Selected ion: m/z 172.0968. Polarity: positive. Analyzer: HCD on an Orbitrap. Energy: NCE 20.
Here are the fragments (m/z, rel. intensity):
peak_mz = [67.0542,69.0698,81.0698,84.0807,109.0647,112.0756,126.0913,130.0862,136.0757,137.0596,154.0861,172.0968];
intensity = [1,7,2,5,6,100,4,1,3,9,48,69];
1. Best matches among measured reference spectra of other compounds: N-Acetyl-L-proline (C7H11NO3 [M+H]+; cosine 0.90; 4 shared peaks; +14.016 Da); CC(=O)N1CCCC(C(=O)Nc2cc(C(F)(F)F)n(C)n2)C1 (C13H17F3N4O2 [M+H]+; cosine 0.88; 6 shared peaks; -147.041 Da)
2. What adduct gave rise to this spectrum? [M+H]+
3. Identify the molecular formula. C8H13NO3
4. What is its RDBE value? 3
5. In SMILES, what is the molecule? O=C(O)CC1CCCCC(=O)N1
6. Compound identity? 2-(7-oxoazepan-2-yl)acetic acid
